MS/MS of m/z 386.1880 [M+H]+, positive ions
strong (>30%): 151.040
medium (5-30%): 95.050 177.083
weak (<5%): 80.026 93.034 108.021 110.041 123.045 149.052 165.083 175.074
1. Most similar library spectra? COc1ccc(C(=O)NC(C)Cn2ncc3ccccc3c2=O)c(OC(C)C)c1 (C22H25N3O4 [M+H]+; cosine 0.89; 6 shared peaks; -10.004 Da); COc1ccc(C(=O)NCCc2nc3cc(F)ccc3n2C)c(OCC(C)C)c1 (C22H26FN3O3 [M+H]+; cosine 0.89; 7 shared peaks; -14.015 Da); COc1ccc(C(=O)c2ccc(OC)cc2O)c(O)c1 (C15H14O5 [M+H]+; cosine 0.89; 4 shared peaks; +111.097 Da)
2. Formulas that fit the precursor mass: C21H24FN3O3 (+1.4 ppm), C15H25FN7O2P (+4.1 ppm), C29H23N (-6.0 ppm); 75 CHNOPSFCl formulas within 10 ppm
3. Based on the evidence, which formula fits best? C21H24FN3O3
4. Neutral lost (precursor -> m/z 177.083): C11H15NO3
5. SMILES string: COc1ccc(C(=O)NCCc2nc3cc(F)ccc3n2C)c(OC(C)C)c1
6. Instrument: Bruker timsTOF Pro 2
7. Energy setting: 60 eV
8. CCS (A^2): 195.8
